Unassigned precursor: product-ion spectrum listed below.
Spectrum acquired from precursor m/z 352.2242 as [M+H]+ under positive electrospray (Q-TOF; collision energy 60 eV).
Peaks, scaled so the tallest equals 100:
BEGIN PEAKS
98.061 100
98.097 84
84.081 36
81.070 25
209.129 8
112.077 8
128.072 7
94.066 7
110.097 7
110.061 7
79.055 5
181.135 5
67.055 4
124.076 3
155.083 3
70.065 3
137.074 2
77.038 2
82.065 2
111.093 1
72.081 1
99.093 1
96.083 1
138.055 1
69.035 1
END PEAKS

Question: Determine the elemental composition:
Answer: C18H29N3O4
Question: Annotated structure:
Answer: O=C(NC1(C(=O)O)CCCCC1)C1CCCN(C(=O)N2CCCC2)C1
